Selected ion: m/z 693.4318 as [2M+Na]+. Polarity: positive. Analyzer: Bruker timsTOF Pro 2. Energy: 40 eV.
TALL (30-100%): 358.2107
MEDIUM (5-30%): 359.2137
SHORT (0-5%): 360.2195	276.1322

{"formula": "C18H29N3O3", "fragments": "358.2107 C18H29N3NaO3+", "smiles": "Cc1c(NC(=O)C(C)(O)C2CCC2)c(=O)n(C2CCCCC2)n1C"}
